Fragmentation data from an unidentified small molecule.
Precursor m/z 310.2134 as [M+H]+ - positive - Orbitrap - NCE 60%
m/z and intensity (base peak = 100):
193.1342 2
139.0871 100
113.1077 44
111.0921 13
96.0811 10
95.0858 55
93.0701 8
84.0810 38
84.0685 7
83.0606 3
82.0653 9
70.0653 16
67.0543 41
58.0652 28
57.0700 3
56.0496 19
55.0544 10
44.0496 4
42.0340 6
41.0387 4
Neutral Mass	309.2052
Precursor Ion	C16H28N3O3+
Formula	C16H27N3O3
Smiles	N1(C(=O)NCC2(OC)CCCCC2)CCN(C2CC2)C(=O)C1
